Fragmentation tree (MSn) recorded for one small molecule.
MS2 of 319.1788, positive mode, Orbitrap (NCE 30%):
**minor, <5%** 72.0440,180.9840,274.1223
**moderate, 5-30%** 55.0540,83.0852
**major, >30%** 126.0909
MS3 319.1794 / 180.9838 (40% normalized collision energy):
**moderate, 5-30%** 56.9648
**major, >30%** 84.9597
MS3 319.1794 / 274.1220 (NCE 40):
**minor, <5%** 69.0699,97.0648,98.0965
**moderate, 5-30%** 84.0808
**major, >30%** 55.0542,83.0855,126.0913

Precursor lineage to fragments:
C13H27N4O3S+, minus C2H7N gives C11H20N3O3S+
Adduct	[M+H]+
Formula	C13H26N4O3S
Smiles	CC1CCN(C(=O)N2CCN(S(=O)(=O)N(C)C)CC2)CC1
